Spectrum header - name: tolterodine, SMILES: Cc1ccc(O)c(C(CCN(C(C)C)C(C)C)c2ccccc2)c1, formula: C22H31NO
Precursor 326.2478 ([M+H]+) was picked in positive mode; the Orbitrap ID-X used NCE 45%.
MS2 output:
Large (> 30 %): 72.081 [C4H10N+] 121.065 [C8H9O+] 147.081 [C10H11O+] 197.097 [C14H13O+] | Medium (5–30 %): 60.081 [C3H10N+] 91.054 [C7H7+] 102.128 [C6H16N+] 117.070 [C9H9+] 119.086 [C9H11+] 284.202 [C19H26NO+] 326.249 [C22H32NO+] | Small (≤ 5 %): 86.097 [C5H12N+] 93.070 [C7H9+] 129.070 [C10H9+] 179.086 [C14H11+] 182.073 [C13H10O+]
